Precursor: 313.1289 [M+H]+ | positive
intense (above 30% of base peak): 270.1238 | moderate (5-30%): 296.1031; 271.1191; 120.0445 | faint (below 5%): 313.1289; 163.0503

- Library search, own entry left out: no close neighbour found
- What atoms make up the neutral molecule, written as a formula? C16H16N4O3
- Fragment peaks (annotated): 296.1031 C16H14N3O3+; 271.1191 C14H15N4O2+; 270.1238 C15H16N3O2+; 120.0445 C7H6NO+
- What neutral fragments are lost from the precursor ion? H3N (ammonia) to 296.1031; C2H2O (ketene) to 271.1191; CHNO (isocyanic acid) to 270.1238
- In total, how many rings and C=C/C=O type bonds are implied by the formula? 11
- SMILES: CC(=O)Nc1ccc(NC(=O)c2ccc(NC(N)=O)cc2)cc1
- Instrument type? Orbitrap ID-X
- Collision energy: NCE 15
